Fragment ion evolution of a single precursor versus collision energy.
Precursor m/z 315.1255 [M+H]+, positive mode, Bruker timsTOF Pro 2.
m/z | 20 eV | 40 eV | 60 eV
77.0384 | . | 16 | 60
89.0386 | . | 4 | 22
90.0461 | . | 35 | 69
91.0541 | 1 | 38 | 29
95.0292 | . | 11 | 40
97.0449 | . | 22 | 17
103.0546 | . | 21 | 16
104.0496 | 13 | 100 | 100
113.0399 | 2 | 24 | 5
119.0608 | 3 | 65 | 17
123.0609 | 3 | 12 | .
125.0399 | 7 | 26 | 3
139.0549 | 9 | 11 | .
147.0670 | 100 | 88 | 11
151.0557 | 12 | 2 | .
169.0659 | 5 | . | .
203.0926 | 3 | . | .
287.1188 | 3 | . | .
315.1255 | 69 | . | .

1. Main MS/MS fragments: 151.0557 C9H8FO+; 147.0670 C7H7N4+; 139.0549 C8H8FO+; 125.0399 C7H6FO+; 123.0609 C8H8F+; 113.0399 C6H6FO+; 103.0546 C8H7+; 97.0449 C6H6F+
2. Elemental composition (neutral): C16H15FN4O2
3. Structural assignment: c1ccc(OCC(O)Cn2nnc(-c3ccccc3)n2)c(F)c1
